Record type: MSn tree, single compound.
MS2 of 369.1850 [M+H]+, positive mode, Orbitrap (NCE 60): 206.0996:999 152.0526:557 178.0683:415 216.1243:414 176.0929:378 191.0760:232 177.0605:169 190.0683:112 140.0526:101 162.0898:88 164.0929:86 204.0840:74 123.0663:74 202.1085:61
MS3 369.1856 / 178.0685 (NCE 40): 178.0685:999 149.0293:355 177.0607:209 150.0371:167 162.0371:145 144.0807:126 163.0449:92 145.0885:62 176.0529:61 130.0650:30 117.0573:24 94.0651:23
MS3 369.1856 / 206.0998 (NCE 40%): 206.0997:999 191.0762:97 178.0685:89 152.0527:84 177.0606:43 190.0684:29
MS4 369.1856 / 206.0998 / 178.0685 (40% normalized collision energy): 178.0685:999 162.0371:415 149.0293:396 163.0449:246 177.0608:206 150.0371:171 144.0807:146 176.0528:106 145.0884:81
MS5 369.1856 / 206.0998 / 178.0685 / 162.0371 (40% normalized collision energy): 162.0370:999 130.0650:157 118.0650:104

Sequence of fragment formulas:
C19H25N6S+, minus C9H13N5 gives C10H12NS+
C19H25N6S+, minus C7H9N5 gives C12H16NS+, minus C2H4 gives C10H12NS+, minus CH4 gives C9H8NS+
1. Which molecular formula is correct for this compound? C19H24N6S
2. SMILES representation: CCc1cc(N2CCCC(c3nc4c(s3)CCCC4)C2)n2ncnc2n1
